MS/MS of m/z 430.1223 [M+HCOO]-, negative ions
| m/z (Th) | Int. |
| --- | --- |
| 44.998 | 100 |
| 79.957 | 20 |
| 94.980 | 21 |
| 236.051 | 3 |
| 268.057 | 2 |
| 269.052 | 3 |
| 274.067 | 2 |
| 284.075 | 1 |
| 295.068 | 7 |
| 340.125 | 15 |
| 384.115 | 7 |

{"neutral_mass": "385.1238", "formula": "C20H17F2N3O3", "fragments": "384.115 C20H16F2N3O3-; 340.125 C19H16F2N3O-; 44.998 CHO2-", "neutral_losses": "CH2O2 (formic acid from the adduct) to 384.115", "class": "Phenylquinolines", "groups": "carboxylic acid; secondary amine; aniline nitrogen; benzene ring; pyridine; piperazine; aryl fluoride", "name": "Sarafloxacin", "smiles": "C1CN(c2cc3c(cc2F)c(=O)c(C(=O)O)cn3-c2ccc(F)cc2)CCN1", "instrument": "Orbitrap ID-X, MSn scans merged into one pseudo-MS2", "collision_energy": "stepped or merged NCE 15/20/40/60"}
